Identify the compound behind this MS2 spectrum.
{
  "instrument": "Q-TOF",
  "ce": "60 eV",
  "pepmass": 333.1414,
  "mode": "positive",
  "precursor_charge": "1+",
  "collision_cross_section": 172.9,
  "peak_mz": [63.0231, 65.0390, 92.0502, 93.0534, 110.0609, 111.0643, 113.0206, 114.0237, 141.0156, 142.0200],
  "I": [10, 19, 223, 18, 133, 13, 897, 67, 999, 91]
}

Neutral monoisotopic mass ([M+H]+): 333.1414 - 1.0073 = 332.1341 Da
How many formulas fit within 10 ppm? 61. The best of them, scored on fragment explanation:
C13H24N4O2S2 +0.2 ppm, 99%
C11H18F2N8S -0.6 ppm, 99%
C18H18F2N2O2 +1.5 ppm, 99%
C15H19F3N2O3 -2.0 ppm, 96%
C11H15F3N8O +6.1 ppm, 99%
Fragment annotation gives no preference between C18H18F2N2O2 and C13H24N4O2S2; C18H18F2N2O2 is the formula (+1.5 ppm, RDBE 10).
Fragments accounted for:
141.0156 C7H3F2O+, loss of C11H16N2O
113.0206 C6H3F2+, loss of C12H16N2O2
Putative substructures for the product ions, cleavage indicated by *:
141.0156 *C(=O)c1ccc(F)c(F)c1
113.0206 *c1ccc(F)c(F)c1
Match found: C18H18F2N2O2 / Cc1cccc(OC2CCN(C(=O)c3ccc(F)c(F)c3)CC2)n1
